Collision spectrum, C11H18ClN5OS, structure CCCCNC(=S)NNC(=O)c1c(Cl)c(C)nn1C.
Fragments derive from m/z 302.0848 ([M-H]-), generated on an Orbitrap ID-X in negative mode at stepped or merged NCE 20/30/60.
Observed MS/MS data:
- TALL (over 30%): 187.0382
- MEDIUM (5 to 30%): 302.0837 129.0219 87.9954 57.0089
- SHORT (up to 5%): 71.9782 228.9945 57.9751 129.0484 97.0766
